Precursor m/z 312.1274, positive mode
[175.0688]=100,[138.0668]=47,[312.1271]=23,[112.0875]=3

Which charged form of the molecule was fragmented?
[M+H]+
Formula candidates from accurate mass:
C17H23Cl2N (-2.0 ppm), C13H15F2N5O2 (+2.4 ppm), C11H20F2N3O3P (-2.9 ppm), C14H24Cl2FNO (-5.7 ppm), C12H25NO4S2 (-7.6 ppm); 33 CHNOPSFCl formulas within 10 ppm
Candidate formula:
C13H15F2N5O2
Putative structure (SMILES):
CCn1cc(NC(=O)Nc2cccc(OCC(F)F)n2)cn1
Which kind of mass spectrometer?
Bruker timsTOF Pro 2
Which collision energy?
20 eV
CCS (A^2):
166.6
